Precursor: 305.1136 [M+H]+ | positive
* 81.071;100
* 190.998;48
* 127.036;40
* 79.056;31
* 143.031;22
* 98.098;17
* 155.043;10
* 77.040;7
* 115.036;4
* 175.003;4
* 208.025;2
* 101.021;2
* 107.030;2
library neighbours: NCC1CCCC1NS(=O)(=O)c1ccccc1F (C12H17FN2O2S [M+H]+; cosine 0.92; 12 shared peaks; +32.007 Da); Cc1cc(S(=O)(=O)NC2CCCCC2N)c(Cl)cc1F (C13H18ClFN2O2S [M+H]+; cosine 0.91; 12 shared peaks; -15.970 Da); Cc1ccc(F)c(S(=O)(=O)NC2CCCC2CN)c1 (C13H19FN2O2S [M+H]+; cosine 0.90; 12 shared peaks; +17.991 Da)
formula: C13H18F2N2O2S
fragments: 190.998 C7H5F2O2S+; 175.003 C7H5F2OS+; 127.036 C7H5F2+; 115.036 C6H5F2+; 98.098 C6H12N+; 81.071 C6H9+
groups: primary amine; sulfonamide; benzene ring; aryl fluoride
smiles: C1CC(NS(=O)(=O)c2cc(F)c(C)cc2F)CCC1N
instrument: Bruker timsTOF Pro 2
collision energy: 40 eV
ccs: 169.2
